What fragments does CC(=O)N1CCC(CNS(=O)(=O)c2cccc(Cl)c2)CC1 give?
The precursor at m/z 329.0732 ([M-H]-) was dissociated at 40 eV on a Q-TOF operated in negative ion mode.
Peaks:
MZ:
174.9622 287.0641 189.9740 126.0116 329.0739 223.0999 111.0012 64.9707 63.9623 126.0909 126.9932
Relative:
100 69 50 35 31 16 11 9 4 4 2
ann:
[C6H4ClO2S-] [C12H16ClN2O2S-] [C6H5ClNO2S-] - [C14H18ClN2O3S-] - [C6H4Cl-] [HO2S-] [O2S-] [C7H12NO-] -
